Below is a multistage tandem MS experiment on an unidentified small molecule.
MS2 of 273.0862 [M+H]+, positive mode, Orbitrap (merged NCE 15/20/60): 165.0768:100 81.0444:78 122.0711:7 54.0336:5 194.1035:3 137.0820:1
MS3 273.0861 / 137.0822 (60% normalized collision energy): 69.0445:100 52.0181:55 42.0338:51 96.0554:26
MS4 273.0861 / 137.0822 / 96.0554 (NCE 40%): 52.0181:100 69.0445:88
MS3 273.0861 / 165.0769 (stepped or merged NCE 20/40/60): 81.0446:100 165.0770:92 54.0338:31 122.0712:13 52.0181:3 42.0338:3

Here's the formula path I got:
C9H14ClN6O2+, minus C3H5ClN2O2 gives C6H9N4+, minus C2H3N gives C4H6N3+
C9H14ClN6O2+, minus C2H5ClN2O gives C7H9N4O+
What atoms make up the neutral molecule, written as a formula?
C9H13ClN6O2
Ontology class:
Pyrimidines and pyrimidine derivatives
Proposed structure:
Cc1ncc(CNC(=O)N(CCCl)N=O)c(N)n1
Compound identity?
Nimustine
